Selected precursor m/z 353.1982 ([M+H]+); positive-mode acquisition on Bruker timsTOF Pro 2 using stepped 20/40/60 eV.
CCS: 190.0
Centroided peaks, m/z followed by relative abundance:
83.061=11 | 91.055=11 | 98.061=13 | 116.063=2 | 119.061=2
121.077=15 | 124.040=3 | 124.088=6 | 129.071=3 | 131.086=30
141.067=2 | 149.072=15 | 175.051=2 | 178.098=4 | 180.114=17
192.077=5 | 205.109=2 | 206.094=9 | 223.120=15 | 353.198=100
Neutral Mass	352.1899
Precursor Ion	C20H25N4O2+
Fragments	223.120 C10H15N4O2+, 180.114 C9H14N3O+, 149.072 C8H9N2O+, 131.086 C10H11+, 121.077 C7H9N2+
Diagnostic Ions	91.055 = benzyl/tropylium
Formula	C20H24N4O2
Rdbe	11
Groups	amide, lactam, benzene ring, imidazole
Smiles	CN1C(=O)CC(C(=O)NC2(C)Cc3ccccc3C2)C1c1nccn1C
